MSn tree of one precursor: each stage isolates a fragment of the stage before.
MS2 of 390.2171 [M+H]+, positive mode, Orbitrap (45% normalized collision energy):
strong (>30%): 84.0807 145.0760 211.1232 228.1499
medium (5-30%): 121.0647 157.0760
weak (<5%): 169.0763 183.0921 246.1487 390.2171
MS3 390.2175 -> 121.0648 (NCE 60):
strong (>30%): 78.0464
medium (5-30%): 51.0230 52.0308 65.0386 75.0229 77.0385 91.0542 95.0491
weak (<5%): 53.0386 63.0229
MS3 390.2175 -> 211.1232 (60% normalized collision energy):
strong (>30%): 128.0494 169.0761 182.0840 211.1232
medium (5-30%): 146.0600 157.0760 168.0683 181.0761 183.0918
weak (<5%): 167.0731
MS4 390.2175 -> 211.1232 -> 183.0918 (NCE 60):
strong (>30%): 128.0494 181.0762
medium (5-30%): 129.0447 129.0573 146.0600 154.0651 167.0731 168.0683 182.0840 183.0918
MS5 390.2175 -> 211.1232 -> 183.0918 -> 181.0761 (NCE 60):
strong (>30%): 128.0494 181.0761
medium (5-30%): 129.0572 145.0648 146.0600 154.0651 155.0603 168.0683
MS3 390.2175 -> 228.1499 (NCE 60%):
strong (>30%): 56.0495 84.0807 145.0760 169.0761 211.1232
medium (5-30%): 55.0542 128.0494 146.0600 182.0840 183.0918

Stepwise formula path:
C24H28N3O2+ -(C16H19N3O)-> C8H9O+
C24H28N3O2+ -(C10H13NO2)-> C14H15N2+ -(C2H4)-> C12H11N2+ -(H2)-> C12H9N2+
C24H28N3O2+ -(C10H10O2)-> C14H18N3+
1. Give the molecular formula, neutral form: C24H27N3O2
2. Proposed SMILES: O(C)c1ccc(CCC(=O)N(c2nccc3ccccc23)C2CCCNC2)cc1
3. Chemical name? R-IMPP
